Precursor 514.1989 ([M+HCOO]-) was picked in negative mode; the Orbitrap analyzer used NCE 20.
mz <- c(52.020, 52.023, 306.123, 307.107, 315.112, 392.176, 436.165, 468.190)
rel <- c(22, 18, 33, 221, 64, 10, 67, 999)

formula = C28H27N3O4
precursor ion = C29H28N3O6-
fragments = 436.165 C27H22N3O3-, 315.112 C20H15N2O2-, 307.107 C18H15N2O3-
rdbe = 17
groups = ester, amide, methoxy, benzene ring, indole
smiles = COC(=O)C(Cc1ccccc1)NC(=O)C(Cc1c[nH]c2ccccc12)NC(=O)c1ccccc1
